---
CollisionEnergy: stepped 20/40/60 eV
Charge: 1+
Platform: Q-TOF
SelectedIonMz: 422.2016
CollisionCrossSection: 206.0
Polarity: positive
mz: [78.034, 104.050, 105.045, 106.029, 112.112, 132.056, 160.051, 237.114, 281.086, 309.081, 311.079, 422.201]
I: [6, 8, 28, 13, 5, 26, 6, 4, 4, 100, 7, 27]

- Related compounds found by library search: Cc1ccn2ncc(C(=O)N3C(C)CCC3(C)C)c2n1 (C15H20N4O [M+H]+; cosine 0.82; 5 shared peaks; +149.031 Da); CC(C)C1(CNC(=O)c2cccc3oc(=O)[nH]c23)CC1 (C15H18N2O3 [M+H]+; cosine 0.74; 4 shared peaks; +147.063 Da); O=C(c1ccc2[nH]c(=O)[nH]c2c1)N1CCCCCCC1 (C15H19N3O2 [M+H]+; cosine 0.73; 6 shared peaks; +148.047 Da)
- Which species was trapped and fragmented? [M+H]+
- Provide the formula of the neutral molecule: C23H27N5OS
- Formula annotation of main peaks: 309.081 C16H13N4OS+; 237.114 C14H13N4+; 112.112 C7H14N+; 104.050 C7H6N+; 78.034 C5H4N+
- SMILES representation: Cc1ccccc1-n1c(SCC(=O)N2CC(C)CC(C)C2)nnc1-c1cccnc1
